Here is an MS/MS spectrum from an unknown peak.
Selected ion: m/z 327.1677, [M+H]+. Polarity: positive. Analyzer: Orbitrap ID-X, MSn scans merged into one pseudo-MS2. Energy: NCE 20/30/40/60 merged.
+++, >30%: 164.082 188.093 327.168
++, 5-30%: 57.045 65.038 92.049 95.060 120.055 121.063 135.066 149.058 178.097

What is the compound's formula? C15H18N8O
Deduced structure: n1nc(C)n2nc(N3CC(N(C)c4nccn(C)c4=O)C3)ccc12
